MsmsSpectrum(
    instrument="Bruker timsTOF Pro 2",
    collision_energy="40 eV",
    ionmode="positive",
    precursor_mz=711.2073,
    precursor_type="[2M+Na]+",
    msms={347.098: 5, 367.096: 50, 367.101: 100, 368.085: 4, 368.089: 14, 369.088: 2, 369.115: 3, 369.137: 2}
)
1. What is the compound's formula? C17H14F2N4O2
